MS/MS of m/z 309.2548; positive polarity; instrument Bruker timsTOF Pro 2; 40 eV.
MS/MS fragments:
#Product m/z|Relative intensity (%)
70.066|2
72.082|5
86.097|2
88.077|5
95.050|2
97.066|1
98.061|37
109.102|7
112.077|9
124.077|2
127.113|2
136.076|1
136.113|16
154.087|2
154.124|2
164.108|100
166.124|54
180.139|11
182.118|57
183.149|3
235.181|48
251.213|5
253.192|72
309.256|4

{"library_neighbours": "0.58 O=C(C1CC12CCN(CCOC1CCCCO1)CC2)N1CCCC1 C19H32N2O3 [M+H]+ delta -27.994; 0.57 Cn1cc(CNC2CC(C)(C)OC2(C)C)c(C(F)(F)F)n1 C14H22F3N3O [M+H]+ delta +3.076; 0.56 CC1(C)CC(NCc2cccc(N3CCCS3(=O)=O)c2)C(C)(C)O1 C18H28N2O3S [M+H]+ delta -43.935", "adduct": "[M+H]+", "formula": "C18H32N2O2", "precursor_ion": "C18H33N2O2+", "fragments": "253.192 C14H25N2O2+; 182.118 C10H16NO2+; 164.108 C10H14NO+", "smiles": "CC1(C)CC(NC2CCC(C(=O)N3CCCC3)C2)C(C)(C)O1"}
